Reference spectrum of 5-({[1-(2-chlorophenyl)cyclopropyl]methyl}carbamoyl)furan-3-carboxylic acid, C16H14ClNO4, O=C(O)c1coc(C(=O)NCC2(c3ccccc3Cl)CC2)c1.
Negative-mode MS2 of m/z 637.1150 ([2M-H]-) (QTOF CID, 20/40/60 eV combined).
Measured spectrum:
strong (>30%): 274.065 [C15H13ClNO2-] 318.055 [C16H13ClNO4-]
medium (5-30%): 210.093 [C14H12NO-]
weak (<5%): 238.088 [C15H12NO2-]
Collision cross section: 249.3
